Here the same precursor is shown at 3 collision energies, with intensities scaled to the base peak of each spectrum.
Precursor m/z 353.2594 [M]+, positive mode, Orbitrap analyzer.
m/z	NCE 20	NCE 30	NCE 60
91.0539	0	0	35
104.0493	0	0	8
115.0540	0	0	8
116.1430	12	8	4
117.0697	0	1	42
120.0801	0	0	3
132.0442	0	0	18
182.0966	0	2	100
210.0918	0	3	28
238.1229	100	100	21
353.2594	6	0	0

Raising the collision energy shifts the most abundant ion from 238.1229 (C16H16NO+) to 182.0966 (C13H12N+).
Question: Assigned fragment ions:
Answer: 238.1229 C16H16NO+, 210.0918 C14H12NO+, 182.0966 C13H12N+, 132.0442 C8H6NO+, 116.1430 C7H18N+
Question: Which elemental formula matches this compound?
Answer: C23H33N2O+
Question: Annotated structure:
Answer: CC(C)[N+](C)(CCC(C(N)=O)(c1ccccc1)c1ccccc1)C(C)C
Question: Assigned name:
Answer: isopropamide
